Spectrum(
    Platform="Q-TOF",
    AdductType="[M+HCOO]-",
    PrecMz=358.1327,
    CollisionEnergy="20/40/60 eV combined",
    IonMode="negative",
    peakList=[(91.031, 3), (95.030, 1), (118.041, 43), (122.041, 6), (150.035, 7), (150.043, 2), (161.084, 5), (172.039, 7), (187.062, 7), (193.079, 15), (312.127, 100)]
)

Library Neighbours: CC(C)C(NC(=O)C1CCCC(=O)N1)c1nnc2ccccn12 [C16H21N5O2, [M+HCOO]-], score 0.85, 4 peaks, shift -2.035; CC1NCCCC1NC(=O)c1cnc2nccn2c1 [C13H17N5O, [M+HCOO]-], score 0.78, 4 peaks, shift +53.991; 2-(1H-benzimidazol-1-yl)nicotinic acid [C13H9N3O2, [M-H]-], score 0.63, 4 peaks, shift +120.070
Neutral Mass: 313.1339
Formula: C16H16FN5O
Precursor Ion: C17H17FN5O3-
Smiles: c1(CNC(=O)NC(C)c2nnc3ccccn23)ccc(F)cc1
